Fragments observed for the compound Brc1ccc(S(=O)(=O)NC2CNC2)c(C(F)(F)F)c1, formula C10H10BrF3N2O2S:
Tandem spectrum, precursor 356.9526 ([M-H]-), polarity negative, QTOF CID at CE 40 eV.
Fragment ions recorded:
78.918	100
134.041	3
222.937	15
236.953	30
257.923	26
263.965	7
274.894	3
327.928	6
CCS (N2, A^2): 160.6
